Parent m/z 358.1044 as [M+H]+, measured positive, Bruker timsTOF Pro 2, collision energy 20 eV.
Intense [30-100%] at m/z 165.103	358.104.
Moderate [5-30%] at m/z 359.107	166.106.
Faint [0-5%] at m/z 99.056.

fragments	99.056 C4H7N2O+
formula	C15H17F2N3O3S
rdbe	8
smiles	Cc1nnc(CC2CCC(NS(=O)(=O)c3ccc(F)cc3F)C2)o1
name	2,4-difluoro-N-[(1S,3R)-3-[(5-methyl-1,3,4-oxadiazol-2-yl)methyl]cyclopentyl]benzene-1-sulfonamide
